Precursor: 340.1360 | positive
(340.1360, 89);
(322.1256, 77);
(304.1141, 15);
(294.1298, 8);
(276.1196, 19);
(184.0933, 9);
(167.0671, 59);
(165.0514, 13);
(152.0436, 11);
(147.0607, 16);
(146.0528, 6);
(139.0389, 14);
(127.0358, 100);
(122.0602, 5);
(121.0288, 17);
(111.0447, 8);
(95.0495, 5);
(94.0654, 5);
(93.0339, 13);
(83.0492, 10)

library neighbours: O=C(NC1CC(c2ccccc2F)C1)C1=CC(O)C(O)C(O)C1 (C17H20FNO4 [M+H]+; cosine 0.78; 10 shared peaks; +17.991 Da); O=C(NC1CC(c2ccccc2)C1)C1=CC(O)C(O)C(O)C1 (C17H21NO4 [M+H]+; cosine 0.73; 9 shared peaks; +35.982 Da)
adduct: [M+H]+
neutral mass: 339.1282
formula: C17H19F2NO4
rdbe: 8
groups: amide; alcohol; benzene ring; aryl fluoride
name: (1R,2S,3R)-5-{3-[(3,4-difluorophenyl)methyl]azetidine-1-carbonyl}cyclohex-4-ene-1,2,3-triol
smiles: O=C(C1=CC(O)C(O)C(O)C1)N1CC(Cc2ccc(F)c(F)c2)C1
instrument: Bruker timsTOF Pro 2
collision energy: stepped 20/40/60 eV
ccs: 175.8
